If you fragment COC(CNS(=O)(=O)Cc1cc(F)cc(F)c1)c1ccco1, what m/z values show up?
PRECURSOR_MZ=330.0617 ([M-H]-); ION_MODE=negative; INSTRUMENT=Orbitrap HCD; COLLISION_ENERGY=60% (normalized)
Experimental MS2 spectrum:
**Abundant** 91.9805; 78.9727 [HNO2S-]; 64.9696 [HO2S-]
**Less abundant** 127.0356; 63.9618 [O2S-]
**Low abundance** 113.0201; 93.9598; 79.0182
